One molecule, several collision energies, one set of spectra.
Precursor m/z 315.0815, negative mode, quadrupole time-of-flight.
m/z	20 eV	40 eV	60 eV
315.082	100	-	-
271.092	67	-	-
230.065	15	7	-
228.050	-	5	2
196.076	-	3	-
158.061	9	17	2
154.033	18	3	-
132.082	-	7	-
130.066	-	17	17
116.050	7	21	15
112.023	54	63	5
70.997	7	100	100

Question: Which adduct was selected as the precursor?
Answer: [M-H]-
Question: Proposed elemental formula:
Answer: C16H16N2O3S
Question: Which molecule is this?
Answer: 2-[1-(2,4-dimethyl-1,3-thiazole-5-carbonyl)-2,3-dihydro-1H-indol-3-yl]acetic acid
Question: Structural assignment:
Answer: Cc1nc(C)c(C(=O)N2CC(CC(=O)O)c3ccccc32)s1
